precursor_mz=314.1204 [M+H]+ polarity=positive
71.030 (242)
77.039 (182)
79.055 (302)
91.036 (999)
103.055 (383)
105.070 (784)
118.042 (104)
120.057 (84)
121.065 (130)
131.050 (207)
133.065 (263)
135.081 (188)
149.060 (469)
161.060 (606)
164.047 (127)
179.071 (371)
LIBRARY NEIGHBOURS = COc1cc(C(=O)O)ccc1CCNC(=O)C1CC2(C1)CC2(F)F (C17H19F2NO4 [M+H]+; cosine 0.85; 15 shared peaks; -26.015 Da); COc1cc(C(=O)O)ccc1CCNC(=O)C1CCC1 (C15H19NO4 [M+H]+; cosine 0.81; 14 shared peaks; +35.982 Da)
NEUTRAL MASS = 313.1126
CANDIDATE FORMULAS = C15H17F2NO4 (+1.8 ppm), C11H16FN7OS (+3.2 ppm), C10H15F4N5O2 (-9.8 ppm); 43 CHNOPSFCl formulas within 10 ppm
FORMULA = C15H17F2NO4
PRECURSOR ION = C15H18F2NO4+
FRAGMENTS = 161.060 C10H9O2+, 149.060 C9H9O2+, 105.070 C8H9+, 103.055 C8H7+, 91.036 C4H5F2+
SMILES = COc1cc(C(=O)O)ccc1CCNC(=O)C1(C)CC1(F)F
NAME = 4-{2-[(2,2-difluoro-1-methylcyclopropyl)formamido]ethyl}-3-methoxybenzoic acid
INSTRUMENT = Bruker timsTOF Pro 2
COLLISION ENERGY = 40 eV
CCS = 171.0
